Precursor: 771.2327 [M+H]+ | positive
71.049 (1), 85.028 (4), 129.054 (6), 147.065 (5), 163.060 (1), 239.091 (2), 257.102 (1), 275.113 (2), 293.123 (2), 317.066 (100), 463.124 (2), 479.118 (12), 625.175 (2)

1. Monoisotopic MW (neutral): 770.2269
2. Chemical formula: C34H42O20
3. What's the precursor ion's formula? C34H43O20+
4. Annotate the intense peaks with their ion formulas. 479.118 C22H23O12+, 317.066 C16H13O7+, 147.065 C6H11O4+, 129.054 C6H9O3+, 85.028 C4H5O2+
5. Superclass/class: Phenylpropanoids and polyketides > Flavonoids > Flavonoid glycosides
6. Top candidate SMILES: COc1cc(-c2oc3cc(O)cc(O)c3c(=O)c2OC2OC(COC3OC(C)C(O)C(O)C3O)C(O)C(O)C2OC2OC(C)C(O)C(O)C2O)ccc1O
7. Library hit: Typhaneoside
8. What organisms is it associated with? Calendula officinalis
9. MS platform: Orbitrap ID-X
10. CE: NCE 15
